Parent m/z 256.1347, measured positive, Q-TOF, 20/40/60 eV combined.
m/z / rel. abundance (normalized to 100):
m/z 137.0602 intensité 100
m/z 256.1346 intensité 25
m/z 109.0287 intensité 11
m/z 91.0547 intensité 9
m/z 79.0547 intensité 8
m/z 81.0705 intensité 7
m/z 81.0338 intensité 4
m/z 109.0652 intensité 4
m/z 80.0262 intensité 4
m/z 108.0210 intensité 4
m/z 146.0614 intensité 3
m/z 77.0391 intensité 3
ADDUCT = [M+H]+
NEUTRAL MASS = 255.1271
PRECURSOR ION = C13H19FNO3+
FRAGMENTS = 137.0602 C8H9O2+; 109.0652 C7H9O+; 109.0287 C6H5O2+; 91.0547 C7H7+; 81.0705 C6H9+; 81.0338 C5H5O+; 80.0262 C5H4O+; 79.0547 C6H7+
FORMULA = C13H18FNO3
SMILES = CCCc1occc1C(=O)N1CCOC(CF)C1
